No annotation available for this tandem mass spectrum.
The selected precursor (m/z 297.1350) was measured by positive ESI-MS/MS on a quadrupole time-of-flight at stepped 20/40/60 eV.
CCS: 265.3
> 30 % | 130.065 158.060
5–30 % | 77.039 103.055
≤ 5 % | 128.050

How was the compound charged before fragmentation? [M+H]+. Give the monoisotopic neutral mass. 296.1273. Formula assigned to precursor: C16H17N4O2+. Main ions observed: 158.060 C10H8NO+, 130.065 C9H8N+, 77.039 C6H5+. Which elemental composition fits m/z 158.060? C10H8NO+. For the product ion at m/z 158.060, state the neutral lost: C6H9N3O. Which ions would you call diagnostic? 77.039 = phenyl. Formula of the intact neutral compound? C16H16N4O2. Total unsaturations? 11. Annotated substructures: amide, benzene ring, indole. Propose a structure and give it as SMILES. Cn1ccc2c(C(=O)NC(c3ncon3)C3CC3)cccc21.
